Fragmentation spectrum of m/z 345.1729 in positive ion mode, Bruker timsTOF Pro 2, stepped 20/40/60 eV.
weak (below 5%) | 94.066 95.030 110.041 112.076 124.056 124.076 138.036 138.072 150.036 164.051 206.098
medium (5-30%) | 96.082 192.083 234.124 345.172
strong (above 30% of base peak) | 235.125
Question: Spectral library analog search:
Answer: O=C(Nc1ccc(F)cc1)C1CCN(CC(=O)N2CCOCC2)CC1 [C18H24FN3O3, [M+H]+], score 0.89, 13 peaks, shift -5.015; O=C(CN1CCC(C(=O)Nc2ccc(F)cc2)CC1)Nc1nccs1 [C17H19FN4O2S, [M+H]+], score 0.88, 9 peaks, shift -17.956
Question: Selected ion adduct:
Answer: [M+H]+
Question: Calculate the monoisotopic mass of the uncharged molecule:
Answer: 344.1649
Question: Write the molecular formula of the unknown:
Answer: C18H21FN4O2
Question: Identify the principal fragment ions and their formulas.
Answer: 235.125 C13H16FN2O+; 234.124 C12H16N3O2+; 206.098 C12H13FNO+; 192.083 C11H11FNO+; 150.036 C8H5FNO+; 138.036 C7H5FNO+; 110.041 C6H5FN+; 96.082 C6H10N+
Question: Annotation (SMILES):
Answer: O=C(Nc1cccc(F)c1)C1CCN(Cc2noc(C3CC3)n2)CC1
Question: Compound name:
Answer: 1-[(5-cyclopropyl-1,2,4-oxadiazol-3-yl)methyl]-N-(3-fluorophenyl)piperidine-4-carboxamide
